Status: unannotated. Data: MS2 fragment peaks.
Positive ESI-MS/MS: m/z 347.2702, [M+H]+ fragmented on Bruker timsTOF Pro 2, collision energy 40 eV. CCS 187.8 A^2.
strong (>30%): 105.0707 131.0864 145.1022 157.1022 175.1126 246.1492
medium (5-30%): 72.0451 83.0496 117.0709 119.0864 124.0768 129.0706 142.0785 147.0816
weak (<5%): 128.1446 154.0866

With [M+H]+ as the ion type, we get M = 347.2702 - 1.0073 = 346.2629.
How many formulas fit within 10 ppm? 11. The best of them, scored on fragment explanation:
C21H34N2O2 +2.6 ppm, 100%
C16H35ClN6 +5.1 ppm, 39%
C14H31FN8O +7.0 ppm, 24%
C16H32F2N6 -7.9 ppm, 24%
C26H34 -9.0 ppm, 55%
Unlike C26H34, C21H34N2O2 can explain m/z 175.1126, namely as C12H15O+.
Scoring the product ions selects C21H34N2O2 (mass error +2.6 ppm, RDBE 6).
Given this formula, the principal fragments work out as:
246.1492 C15H20NO2+, loss of C6H15N
175.1126 C12H15O+, loss of C9H20N2O
157.1022 C12H13+, loss of C9H22N2O2
145.1022 C11H13+, loss of C10H22N2O2
131.0864 C10H11+, loss of C11H24N2O2
119.0864 C9H11+, loss of C12H24N2O2
105.0707 C8H9+, loss of C13H26N2O2
Substructure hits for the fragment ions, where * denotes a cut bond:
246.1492 *CCNC(=O)C1(c2ccccc2C)CCOCC1
175.1126 *C1(c2ccccc2C)CCOCC1
The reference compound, C(CN(C(C)C)C(C)C)NC(=O)C1(c2ccccc2C)CCOCC1, has the formula C21H34N2O2.
